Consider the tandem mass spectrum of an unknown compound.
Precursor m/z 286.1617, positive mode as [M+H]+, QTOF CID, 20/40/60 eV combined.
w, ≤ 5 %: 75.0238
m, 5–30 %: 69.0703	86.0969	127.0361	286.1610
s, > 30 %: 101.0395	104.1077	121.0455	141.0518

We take [M+H]+, so the intact neutral weighs 286.1617 - 1.0073 = 285.1544 Da.
10 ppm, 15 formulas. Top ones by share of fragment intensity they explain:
C15H21F2NO2 +1.4 ppm, 86%
C9H23N3O7 +2.9 ppm, 69%
C18H20FNO +5.4 ppm, 58%
C15H21F2NO2 explains the most fragment signal, so it is taken as the formula (+1.4 ppm, 5 rings plus double bonds).
Consistent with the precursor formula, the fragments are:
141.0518 C8H7F2+, loss of C7H15NO2
127.0361 C7H5F2+, loss of C8H17NO2
104.1077 C5H14NO+, loss of C10H8F2O
86.0969 C5H12N+, loss of C10H10F2O2
69.0703 C5H9+, loss of C10H13F2NO2
Fragment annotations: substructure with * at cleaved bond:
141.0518 *C(C)c1ccc(F)cc1F
127.0361 *C(*)c1ccc(F)cc1F
104.1077 *NC(CO)C(C)C
86.0969 *CC(N*)C(C)C
Conclusion: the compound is C(O)C(NC(=O)CC(C)c1ccc(F)cc1F)C(C)C, formula C15H21F2NO2.
